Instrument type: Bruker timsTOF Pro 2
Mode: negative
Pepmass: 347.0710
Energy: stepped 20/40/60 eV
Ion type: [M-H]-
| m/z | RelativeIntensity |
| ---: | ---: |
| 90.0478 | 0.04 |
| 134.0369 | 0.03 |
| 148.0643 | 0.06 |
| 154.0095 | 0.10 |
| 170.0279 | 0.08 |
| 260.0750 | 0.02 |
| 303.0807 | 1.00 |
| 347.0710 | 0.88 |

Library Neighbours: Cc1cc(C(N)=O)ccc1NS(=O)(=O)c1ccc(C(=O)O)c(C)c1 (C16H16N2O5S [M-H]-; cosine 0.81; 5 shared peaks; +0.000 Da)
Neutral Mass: 348.0780
Candidate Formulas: C16H16N2O5S (+0.8 ppm), C12H19ClF2O7 (-1.3 ppm), C19H21ClS2 (+2.7 ppm), C12H20F3O4PS (+3.1 ppm), C11H11F3N6O4 (-3.2 ppm); 113 CHNOPSFCl formulas within 10 ppm
Formula: C16H16N2O5S
Precursor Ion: C16H15N2O5S-
Fragments: 303.0807 C15H15N2O3S-; 170.0279 C7H8NO2S-; 154.0095 C7H6O2S-; 148.0643 C8H8N2O-; 90.0478 C7H6-
Smiles: Cc1cc(S(=O)(=O)N(C)c2ccc(C(N)=O)cc2)ccc1C(=O)O
